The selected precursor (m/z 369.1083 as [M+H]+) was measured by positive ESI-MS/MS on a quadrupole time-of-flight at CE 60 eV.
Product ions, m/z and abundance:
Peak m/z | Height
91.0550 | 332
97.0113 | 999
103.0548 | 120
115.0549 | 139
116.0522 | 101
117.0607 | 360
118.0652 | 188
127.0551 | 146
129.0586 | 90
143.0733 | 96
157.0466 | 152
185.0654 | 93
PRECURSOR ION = C17H19F2N2O3S+
FORMULA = C17H18F2N2O3S
SMILES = O=C(NCc1ccsc1)N1CCOC(c2cccc(OC(F)F)c2)C1
NAME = 2-[3-(difluoromethoxy)phenyl]-N-[(thiophen-3-yl)methyl]morpholine-4-carboxamide
